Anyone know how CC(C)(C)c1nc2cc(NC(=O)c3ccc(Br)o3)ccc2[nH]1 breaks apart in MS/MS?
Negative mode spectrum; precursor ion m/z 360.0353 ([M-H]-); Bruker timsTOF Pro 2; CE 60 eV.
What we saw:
{78.919, 100} {131.051, 5} {172.090, 3} {182.072, 15} {195.043, 2} {198.068, 3} {198.103, 5} {208.087, 8} {223.036, 4} {236.081, 10} {236.089, 2} {264.078, 22} {264.091, 5}
Ion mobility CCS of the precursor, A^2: 183.0
